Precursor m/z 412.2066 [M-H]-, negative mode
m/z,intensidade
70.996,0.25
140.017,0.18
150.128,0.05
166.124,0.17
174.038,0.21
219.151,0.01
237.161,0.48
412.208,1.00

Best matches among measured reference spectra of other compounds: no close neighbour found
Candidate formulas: C15H33ClFN7OS (-0.3 ppm), C17H30F3N3O5 (+0.3 ppm), C23H31N3O2S (+0.4 ppm), C19H35Cl2F2N3 (-9.0 ppm); 81 CHNOPSFCl formulas within 10 ppm
Identify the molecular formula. C23H31N3O2S
Which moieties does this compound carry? alcohol; urea; benzene ring; pyrrolidine; thiazole
Identify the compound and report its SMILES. Cc1nc(-c2ccccc2)sc1C(C)NC(=O)N1CC(O)CC1C1CCCCC1
Which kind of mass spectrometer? Bruker timsTOF Pro 2
Collision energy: 20/40/60 eV combined
Collision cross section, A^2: 209.3
